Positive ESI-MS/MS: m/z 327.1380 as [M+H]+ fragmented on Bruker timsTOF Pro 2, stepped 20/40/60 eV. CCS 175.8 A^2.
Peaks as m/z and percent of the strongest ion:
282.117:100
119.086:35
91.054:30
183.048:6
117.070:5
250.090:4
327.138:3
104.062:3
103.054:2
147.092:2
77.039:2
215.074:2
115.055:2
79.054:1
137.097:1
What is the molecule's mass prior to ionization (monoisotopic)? 326.1300. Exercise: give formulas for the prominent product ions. 282.117 C14H20NO3S+, 250.090 C13H16NO2S+, 183.048 C9H11O2S+, 119.086 C9H11+, 117.070 C9H9+, 91.054 C7H7+. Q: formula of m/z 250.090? C13H16NO2S+. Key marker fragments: 91.054 = benzyl/tropylium, 77.039 = phenyl. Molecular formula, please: C15H22N2O4S. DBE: 6. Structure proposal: c1(C(C)C)cccc(S(=O)(=O)N2CC(OC)CC2C(N)=O)c1. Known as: (2S,4S)-4-methoxy-1-[3-(propan-2-yl)benzenesulfonyl]pyrrolidine-2-carboxamide.
